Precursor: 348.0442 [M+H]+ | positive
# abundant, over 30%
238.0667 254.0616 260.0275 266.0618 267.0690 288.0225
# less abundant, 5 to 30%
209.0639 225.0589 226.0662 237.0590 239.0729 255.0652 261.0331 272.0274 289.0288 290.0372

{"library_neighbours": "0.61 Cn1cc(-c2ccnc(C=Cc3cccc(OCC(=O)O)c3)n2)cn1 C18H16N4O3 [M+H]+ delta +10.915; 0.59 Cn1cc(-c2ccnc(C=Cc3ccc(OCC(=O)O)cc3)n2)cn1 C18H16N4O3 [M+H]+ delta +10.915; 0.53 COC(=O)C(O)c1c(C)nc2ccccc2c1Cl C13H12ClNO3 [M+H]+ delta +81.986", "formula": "C17H11ClFNO4", "neutral_losses": "C2H4O2 (acetic acid) to 288.0225", "name": "2-{3-[2-chloro-2-(5-fluoro-1,3-benzoxazol-2-yl)ethenyl]phenoxy}acetic acid", "smiles": "O=C(O)COc1cccc(C=C(Cl)c2nc3cc(F)ccc3o2)c1", "instrument": "Bruker timsTOF Pro 2", "collision_energy": "40 eV", "ccs": "181.9"}
